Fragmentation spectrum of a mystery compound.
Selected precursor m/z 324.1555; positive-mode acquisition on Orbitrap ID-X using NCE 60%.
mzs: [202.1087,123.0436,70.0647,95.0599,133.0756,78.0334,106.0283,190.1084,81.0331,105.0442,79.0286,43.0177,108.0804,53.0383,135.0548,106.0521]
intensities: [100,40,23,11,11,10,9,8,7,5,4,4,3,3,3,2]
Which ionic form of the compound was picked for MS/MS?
[M+H]+
Exact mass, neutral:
323.1495
Marker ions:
70.0647 = pyrrolinium (proline/pyrrolidine immonium)
Top-ranked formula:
C16H17N7O
What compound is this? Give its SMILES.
c1(C(=O)NCc2nnc3ccc(N4CCCC4)nn23)ccncc1
